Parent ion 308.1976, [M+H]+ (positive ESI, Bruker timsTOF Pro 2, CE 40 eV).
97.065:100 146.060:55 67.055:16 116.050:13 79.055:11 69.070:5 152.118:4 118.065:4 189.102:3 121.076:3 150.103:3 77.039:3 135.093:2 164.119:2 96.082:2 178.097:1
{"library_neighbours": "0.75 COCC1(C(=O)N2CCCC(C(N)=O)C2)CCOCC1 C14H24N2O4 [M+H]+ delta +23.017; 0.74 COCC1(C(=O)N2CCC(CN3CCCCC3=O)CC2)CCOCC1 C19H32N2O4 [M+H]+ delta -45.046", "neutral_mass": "307.1896", "formula": "C16H25N3O3", "smiles": "COCC1(C(=O)N2CCC(c3ncc[nH]3)CC2)CCOCC1", "name": "4-(1H-imidazol-2-yl)-1-[4-(methoxymethyl)oxane-4-carbonyl]piperidine"}
